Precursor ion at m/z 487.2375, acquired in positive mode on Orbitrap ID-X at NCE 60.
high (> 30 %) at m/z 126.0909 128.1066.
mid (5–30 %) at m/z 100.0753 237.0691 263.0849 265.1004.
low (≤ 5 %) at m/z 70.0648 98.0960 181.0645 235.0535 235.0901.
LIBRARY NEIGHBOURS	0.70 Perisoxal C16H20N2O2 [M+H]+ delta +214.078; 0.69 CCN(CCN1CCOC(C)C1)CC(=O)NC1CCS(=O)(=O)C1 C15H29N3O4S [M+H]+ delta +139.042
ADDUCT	[M+H]+
NEUTRAL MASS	486.2301
FORMULA	C25H34N4O4S
RDBE	11
SMILES	COc1ccc(C)cc1NC(=O)CSc1nc(=O)n(CCCN2CCOCC2)c2c1CCCC2
